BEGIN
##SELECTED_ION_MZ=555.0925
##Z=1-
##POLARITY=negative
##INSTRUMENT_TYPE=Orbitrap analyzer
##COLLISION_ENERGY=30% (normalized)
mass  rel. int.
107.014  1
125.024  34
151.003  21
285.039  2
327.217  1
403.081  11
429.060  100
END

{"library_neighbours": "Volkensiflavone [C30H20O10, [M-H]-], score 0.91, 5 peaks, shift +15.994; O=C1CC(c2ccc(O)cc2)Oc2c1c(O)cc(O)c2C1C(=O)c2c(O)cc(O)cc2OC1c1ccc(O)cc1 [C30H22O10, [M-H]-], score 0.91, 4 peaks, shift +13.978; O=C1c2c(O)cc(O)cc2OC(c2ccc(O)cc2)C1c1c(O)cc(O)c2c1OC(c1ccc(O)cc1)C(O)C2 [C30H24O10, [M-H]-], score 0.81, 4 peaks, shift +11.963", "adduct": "[M-H]-", "neutral_mass": "556.1006", "candidate_formulas": "C16H22F6N6O5S2 (+0.1 ppm), C30H20O11 (-1.4 ppm), C32H23ClFO4P (-1.6 ppm), C26H23Cl2FN6OS (-3.1 ppm), C16H23ClF5N6O6P (-5.0 ppm); 407 CHNOPSFCl formulas within 5 ppm", "formula": "C30H20O11", "fragments": "429.060 C24H13O8-, 403.081 C23H15O7-, 151.003 C7H3O4-, 125.024 C6H5O3-", "name": "3'-Hydroxy-Volkensiflavon", "smiles": "O=C1c2c(O)cc(O)cc2OC(c2ccc(O)c(O)c2)C1c1c(O)cc(O)c2c(=O)cc(-c3ccc(O)cc3)oc12", "reported_from": "Garcinia nervosa"}
